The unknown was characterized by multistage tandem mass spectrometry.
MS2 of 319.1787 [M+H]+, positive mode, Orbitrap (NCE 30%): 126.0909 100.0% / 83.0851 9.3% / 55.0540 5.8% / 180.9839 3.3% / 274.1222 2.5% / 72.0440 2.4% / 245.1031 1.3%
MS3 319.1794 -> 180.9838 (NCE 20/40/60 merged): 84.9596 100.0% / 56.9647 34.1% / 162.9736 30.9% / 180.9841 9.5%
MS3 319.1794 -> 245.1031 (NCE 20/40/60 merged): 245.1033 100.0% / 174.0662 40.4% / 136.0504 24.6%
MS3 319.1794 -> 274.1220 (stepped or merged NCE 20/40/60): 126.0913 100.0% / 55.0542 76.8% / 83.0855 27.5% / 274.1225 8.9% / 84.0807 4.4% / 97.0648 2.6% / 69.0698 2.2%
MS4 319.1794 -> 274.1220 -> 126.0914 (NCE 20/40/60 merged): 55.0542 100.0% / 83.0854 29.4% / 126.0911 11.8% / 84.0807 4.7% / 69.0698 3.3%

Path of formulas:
C13H27N4O3S+ -(C2H7N)-> C11H20N3O3S+ -(C4H8N2O2S)-> C7H12NO+
Question: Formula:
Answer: C13H26N4O3S
Question: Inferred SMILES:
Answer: CC1CCN(C(=O)N2CCN(S(=O)(=O)N(C)C)CC2)CC1
